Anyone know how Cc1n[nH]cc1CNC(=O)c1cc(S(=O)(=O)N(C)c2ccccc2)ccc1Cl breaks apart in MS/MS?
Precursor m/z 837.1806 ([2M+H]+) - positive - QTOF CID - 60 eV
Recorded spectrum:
95.0611|0.164
106.0664|0.106
107.0734|1.000
244.0517|0.029
